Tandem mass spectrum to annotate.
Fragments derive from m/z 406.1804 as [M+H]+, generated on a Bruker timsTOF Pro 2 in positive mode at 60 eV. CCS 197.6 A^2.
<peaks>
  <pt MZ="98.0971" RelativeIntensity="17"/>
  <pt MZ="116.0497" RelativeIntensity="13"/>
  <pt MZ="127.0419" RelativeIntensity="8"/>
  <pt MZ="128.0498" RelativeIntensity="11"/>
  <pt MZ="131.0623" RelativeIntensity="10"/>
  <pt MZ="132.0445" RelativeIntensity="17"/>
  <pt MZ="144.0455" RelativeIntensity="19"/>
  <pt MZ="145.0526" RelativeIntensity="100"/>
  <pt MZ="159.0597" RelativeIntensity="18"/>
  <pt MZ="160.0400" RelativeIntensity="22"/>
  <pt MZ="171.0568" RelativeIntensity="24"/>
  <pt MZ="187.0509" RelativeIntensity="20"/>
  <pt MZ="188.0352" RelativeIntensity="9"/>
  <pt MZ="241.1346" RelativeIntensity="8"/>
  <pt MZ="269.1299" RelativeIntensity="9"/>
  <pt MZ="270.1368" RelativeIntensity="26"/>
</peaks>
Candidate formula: C20H27N3O4S
Which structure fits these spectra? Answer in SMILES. CCN(CC)S(=O)(=O)c1ccc2nc(O)cc(C(=O)N3CCCCCC3)c2c1
